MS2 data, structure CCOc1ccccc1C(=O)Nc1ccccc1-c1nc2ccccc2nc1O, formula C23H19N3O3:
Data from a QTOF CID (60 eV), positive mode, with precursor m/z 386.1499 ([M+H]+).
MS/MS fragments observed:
121.0290 <1000> / 93.0337 <326> / 149.0603 <72> / 65.0387 <39>
Ion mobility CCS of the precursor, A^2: 196.0
